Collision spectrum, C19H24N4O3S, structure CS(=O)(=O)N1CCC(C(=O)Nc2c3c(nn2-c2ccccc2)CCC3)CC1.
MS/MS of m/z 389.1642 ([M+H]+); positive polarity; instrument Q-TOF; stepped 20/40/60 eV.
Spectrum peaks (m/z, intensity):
strong (>30%): 389.1654 [C19H25N4O3S+] 200.1189 [C12H14N3+]
medium (5-30%): 162.0589 [C6H12NO2S+] 84.0812 [C5H10N+] 183.0924 [C12H11N2+] 132.0689 108.0118 [C2H6NO2S+] 254.1288 [C15H16N3O+]
weak (<5%): 82.0655 [C5H8N+] 143.0734 173.1078 93.0577 [C6H7N+] 156.0802 80.0499 [C5H6N+] 182.0841 83.0729 [C5H9N+]
